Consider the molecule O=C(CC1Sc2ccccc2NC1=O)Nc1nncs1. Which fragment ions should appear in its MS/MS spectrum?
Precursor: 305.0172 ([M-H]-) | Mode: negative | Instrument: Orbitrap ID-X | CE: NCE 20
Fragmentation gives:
mass & I & ion \\
305.0164 & 26 & C12H9N4O2S2- \\
246.0334 & 2 &  \\
204.0114 & 100 & C10H6NO2S- \\
179.9863 & 5 & C6H2N3O2S- \\
178.0323 & 23 & C9H8NOS- \\
160.0218 & 44 & C9H6NS- \\
154.0072 & 5 & C5H4N3OS- \\
150.0011 & 6 & C7H4NOS- \\
134.0066 & 2 & C7H4NS- \\
124.0220 & 31 & C6H6NS- \\
99.9968 & 53 & C2H2N3S- \\
57.9751 & 5 & CNS- \\
